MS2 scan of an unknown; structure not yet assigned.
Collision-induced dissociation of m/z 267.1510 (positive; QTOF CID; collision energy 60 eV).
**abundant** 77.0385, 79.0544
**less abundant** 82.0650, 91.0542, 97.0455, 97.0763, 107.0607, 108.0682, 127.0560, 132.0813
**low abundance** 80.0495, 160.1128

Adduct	[M+H-CH3OH]+
Formula	C15H23FN2O3
Groups	amide, methoxy, pyrrolidine
Smiles	CNC(=O)C1(COC)CCCN1C(=O)C(F)=C1CCCC1
